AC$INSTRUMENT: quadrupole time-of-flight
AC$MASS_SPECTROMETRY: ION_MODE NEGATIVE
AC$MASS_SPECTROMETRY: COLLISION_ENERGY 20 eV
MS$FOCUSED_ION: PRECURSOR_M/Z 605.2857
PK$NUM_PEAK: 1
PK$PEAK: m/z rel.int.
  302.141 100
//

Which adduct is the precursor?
[2M-H]-
Elemental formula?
C17H21NO4
Key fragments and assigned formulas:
302.141 C17H20NO4-
